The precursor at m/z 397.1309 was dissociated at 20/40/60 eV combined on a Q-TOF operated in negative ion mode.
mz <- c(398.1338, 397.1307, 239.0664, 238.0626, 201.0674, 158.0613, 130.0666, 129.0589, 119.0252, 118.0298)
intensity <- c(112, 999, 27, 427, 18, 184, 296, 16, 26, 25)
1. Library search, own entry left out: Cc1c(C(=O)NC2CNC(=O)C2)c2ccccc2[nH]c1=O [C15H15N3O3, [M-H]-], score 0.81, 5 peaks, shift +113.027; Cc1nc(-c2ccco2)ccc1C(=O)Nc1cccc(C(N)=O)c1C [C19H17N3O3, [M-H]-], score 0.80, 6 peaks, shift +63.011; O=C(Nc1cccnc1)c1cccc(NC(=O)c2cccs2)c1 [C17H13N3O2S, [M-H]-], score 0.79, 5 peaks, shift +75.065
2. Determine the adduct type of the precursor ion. [M-H]-
3. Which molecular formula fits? C23H18N4O3
4. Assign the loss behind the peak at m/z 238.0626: C10H9NO
5. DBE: 17
6. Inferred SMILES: Cc1ccc(-c2ocnc2C(=O)Nc2cccc(C(=O)Nc3ccccn3)c2)cc1
